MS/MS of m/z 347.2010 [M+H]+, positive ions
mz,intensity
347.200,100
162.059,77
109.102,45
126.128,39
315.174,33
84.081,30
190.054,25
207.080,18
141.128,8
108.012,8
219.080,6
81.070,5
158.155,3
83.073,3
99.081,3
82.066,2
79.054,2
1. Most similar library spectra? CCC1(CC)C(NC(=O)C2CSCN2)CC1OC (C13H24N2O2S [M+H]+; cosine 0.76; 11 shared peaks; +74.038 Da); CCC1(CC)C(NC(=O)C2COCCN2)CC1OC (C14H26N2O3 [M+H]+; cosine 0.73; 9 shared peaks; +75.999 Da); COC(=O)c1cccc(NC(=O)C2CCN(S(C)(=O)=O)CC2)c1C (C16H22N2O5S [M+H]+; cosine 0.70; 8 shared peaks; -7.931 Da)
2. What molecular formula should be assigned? C16H30N2O4S
3. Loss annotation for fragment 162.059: C10H19NO2
4. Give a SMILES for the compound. CCC1(CC)C(NC(=O)C2CCCN(S(C)(=O)=O)C2)CC1OC
5. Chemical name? N-(2,2-diethyl-3-methoxycyclobutyl)-1-methanesulfonylpiperidine-3-carboxamide
6. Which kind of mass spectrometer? Bruker timsTOF Pro 2
7. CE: 20/40/60 eV combined
8. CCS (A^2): 177.4
